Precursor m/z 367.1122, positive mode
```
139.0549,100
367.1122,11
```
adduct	[M+H]+
candidate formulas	C17H19FN2O4S (-0.1 ppm), C13H18N8OS2 (+1.2 ppm), C19H23ClO3S (-2.0 ppm), C18H15FN6S (-3.7 ppm), C19H21Cl2FN2 (-4.5 ppm); 67 CHNOPSFCl formulas within 5 ppm
formula	C17H19FN2O4S
precursor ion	C17H20FN2O4S+
groups	methoxy; sulfonamide; benzene ring; pyridine; pyrrolidine; aryl fluoride
name	1-[(3-FLUORO-4-METHOXYPHENYL)METHYL]-3-(PYRROLIDINE-1-SULFONYL)-1,2-DIHYDROPYRIDIN-2-ONE
smiles	COc1ccc(Cn2cccc(S(=O)(=O)N3CCCC3)c2=O)cc1F
instrument	Orbitrap ID-X
collision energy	20% (normalized)
